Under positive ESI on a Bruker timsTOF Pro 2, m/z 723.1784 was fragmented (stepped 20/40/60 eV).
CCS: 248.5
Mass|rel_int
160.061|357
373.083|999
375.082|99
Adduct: [2M+Na]+. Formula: C16H18N2O5S. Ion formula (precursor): C32H36N4NaO10S2+. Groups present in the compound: carboxylic acid; sulfonamide; benzene ring; pyridine. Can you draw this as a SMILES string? CCn1cccc(NS(=O)(=O)c2cc(C)c(C)c(C(=O)O)c2)c1=O. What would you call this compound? 5-[(1-ethyl-2-oxo-1,2-dihydropyridin-3-yl)sulfamoyl]-2,3-dimethylbenzoic acid.
